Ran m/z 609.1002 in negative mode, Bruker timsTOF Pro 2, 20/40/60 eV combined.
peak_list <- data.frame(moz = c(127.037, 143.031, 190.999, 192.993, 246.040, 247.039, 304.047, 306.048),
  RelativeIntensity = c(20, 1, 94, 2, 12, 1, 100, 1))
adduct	[2M-H]-
formula	C12H13F2NO4S
smiles	C=CCN(CC(=O)O)S(=O)(=O)c1cccc(C(F)F)c1
